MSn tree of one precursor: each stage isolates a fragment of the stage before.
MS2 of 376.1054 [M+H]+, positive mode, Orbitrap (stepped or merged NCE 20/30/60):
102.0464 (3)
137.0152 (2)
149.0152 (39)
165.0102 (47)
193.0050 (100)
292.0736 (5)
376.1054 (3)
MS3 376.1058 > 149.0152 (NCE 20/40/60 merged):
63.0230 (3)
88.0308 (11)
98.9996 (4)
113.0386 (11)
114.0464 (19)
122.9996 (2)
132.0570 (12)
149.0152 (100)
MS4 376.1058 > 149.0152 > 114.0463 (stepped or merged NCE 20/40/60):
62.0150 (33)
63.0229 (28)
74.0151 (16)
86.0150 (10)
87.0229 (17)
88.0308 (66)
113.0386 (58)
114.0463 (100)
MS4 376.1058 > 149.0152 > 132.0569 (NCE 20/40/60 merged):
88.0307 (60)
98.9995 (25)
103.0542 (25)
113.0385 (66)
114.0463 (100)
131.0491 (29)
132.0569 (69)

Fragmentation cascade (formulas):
C18H19ClN3O4+ -(C9H13N3O4)-> C9H6Cl+ -(Cl)-> C9H6+
Formula	C18H18ClN3O4
Smiles	COC1CC(c2nnc(C)o2)N(C(=O)C2=Cc3cc(Cl)ccc3OC2)C1
